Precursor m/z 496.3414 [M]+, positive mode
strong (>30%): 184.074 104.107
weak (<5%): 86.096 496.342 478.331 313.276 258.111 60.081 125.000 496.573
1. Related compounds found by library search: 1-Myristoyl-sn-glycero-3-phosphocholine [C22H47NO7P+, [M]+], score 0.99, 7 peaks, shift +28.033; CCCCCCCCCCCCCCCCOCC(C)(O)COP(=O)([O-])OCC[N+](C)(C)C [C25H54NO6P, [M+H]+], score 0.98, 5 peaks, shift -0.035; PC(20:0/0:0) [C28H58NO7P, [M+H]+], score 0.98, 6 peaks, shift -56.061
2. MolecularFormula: C24H51NO7P+
3. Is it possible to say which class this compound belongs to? Glycerophosphocholines
4. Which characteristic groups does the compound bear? ester; alcohol; quaternary ammonium; phosphate; long alkyl chain
5. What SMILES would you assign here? CCCCCCCCCCCCCCCC(=O)OCC(O)COP(=O)(O)OCC[N+](C)(C)C
6. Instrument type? Orbitrap ID-X
7. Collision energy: 30% (normalized)
